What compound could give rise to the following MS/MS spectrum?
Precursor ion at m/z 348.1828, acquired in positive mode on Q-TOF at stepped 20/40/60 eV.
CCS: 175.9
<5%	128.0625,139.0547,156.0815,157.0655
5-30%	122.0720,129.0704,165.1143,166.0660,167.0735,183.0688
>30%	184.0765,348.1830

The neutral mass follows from [M+H]+ as 348.1828 - 1.0073 = 347.1755 Da.
The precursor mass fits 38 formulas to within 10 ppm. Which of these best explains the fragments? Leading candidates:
C17H22FN5O2 -0.7 ppm, 100%
C20H21N5O +2.6 ppm, 100%
C17H25N5OS -7.1 ppm, 100%
Coverage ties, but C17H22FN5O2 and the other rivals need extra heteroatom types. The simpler C20H21N5O is right (+2.6 ppm; RDBE 13).
Fragment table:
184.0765 C12H10NO+, loss of C8H12N4
167.0735 C12H9N+, loss of C8H13N4O
166.0660 C12H8N+, loss of C8H14N4O
165.1143 C8H13N4+, loss of C12H9NO
156.0815 C11H10N+, loss of C9H12N4O
122.0720 C6H8N3+, loss of C14H14N2O
Q: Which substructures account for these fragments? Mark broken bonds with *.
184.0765 *C(=O)c1c[nH]cc1Cc1ccccc1
165.1143 *N1CCn2c(nnc2C2CC2)C1
156.0815 *c1c[nH]cc1Cc1ccccc1
Structure: c1cccc(Cc2c[nH]cc2C(=O)N2CCn3c(nnc3C3CC3)C2)c1 (C20H21N5O).
